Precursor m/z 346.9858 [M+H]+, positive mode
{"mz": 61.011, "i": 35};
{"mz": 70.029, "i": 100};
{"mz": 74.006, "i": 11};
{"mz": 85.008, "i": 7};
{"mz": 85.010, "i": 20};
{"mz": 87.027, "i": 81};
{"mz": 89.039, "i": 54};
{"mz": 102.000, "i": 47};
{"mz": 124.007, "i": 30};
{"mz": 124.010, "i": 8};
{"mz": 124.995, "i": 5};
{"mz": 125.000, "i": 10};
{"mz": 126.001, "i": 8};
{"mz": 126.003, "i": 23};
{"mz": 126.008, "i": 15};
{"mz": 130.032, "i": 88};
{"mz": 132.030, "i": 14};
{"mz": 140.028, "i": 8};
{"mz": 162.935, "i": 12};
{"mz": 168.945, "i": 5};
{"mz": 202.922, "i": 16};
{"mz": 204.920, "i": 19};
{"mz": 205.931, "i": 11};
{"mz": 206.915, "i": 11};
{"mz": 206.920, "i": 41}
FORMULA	C12H12BrFN2O2S
FRAGMENTS	130.032 C5H8NOS+, 102.000 C3H4NOS+, 87.027 C4H7S+, 70.029 C3H4NO+, 61.011 C2H5S+
SMILES	O=C(Nc1cc(Br)ccc1F)C(=O)N1CCSCC1
NAME	N-(5-bromo-2-fluorophenyl)-2-oxo-2-(thiomorpholin-4-yl)acetamide
INSTRUMENT	Bruker timsTOF Pro 2
COLLISION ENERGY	60 eV
CCS	166.4
